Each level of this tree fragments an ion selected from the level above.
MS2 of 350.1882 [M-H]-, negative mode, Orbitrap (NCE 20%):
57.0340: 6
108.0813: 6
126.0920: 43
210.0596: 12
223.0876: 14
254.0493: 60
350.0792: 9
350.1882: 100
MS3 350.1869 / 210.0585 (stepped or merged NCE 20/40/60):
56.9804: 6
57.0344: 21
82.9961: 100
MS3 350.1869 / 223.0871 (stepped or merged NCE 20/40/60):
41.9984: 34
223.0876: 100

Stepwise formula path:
C21H24N3O2-, minus C7H13NO gives C14H11N2O-
- Which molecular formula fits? C21H25N3O2
- Connectivity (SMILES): Cc1ccc(Cc2ccccn2)cc1NC(=O)N1CCOC2(CCC2)C1
